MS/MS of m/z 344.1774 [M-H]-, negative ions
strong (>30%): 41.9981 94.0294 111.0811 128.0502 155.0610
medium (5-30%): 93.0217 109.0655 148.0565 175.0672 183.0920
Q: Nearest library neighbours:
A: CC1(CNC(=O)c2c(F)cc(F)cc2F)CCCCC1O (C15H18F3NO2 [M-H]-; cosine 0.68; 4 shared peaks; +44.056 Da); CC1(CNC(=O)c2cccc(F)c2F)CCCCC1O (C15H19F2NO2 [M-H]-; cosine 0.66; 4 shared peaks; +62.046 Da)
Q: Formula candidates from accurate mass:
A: C19H24FN3O2 (-1.7 ppm), C11H26ClF2N7O (-2.5 ppm), C12H21F2N9O (+2.8 ppm), C10H27N5O8 (-3.7 ppm); 20 CHNOPSFCl formulas within 5 ppm
Q: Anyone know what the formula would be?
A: C19H24FN3O2
Q: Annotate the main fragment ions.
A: 155.0610 C10H7N2-; 111.0811 C7H11O-; 41.9981 CNO-
Q: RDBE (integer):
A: 9
Q: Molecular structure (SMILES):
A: Cn1cc(-c2ccc(F)c(C(=O)NCC3(C)CCCCC3O)c2)cn1
Q: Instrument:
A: Orbitrap ID-X
Q: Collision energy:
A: NCE 60%
